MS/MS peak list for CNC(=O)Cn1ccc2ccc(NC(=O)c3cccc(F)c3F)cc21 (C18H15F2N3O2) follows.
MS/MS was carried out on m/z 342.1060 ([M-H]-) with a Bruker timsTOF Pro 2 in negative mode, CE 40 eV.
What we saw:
<peaks>
113.0215 999 C6H3F2-
93.0152 389
171.0561 198 C10H7N2O-
73.0087 56 C6H-
</peaks>
Ion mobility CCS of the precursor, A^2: 180.0
